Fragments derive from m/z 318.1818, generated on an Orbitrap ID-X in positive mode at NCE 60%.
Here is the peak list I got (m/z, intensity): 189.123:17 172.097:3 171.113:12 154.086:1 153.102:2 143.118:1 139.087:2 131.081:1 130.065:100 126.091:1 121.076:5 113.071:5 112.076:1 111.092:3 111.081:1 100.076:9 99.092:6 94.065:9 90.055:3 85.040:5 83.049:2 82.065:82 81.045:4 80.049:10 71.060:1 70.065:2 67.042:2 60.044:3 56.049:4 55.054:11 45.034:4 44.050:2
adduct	[M+H]+
formula	C17H23N3O3
smiles	COCC(=O)NC1CC(CO)N(Cc2c[nH]c3ccccc23)C1
